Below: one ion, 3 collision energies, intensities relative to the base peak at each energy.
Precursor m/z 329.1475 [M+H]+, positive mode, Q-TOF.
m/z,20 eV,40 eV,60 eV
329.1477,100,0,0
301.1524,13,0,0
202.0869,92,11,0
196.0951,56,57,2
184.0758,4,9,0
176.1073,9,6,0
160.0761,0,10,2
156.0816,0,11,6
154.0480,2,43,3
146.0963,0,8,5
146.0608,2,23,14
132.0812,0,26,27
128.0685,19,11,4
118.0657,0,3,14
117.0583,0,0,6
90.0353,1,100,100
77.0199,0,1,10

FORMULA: C16H19F3N2O2
SMILES: CN(CCC(F)(F)F)C(=O)CCCc1ccc2c(c1)CC(=O)N2
NAME: N-methyl-4-(2-oxo-2,3-dihydro-1H-indol-5-yl)-N-(3,3,3-trifluoropropyl)butanamide
